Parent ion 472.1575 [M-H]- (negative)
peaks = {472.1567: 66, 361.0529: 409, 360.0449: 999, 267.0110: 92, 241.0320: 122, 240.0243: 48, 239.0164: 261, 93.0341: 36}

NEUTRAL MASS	473.1661
FORMULA	C28H27NO4S
FRAGMENTS	361.0529 C21H13O4S-; 267.0110 C15H7O3S-; 241.0320 C14H9O2S-; 240.0243 C14H8O2S-; 239.0164 C14H7O2S-
CLASS	Organooxygen compounds / Carbonyl compounds
NAME	raloxifene
SMILES	O=C(c1ccc(OCCN2CCCCC2)cc1)c1c(-c2ccc(O)cc2)sc2cc(O)ccc12
INSTRUMENT	Orbitrap ID-X
COLLISION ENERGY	45% (normalized)
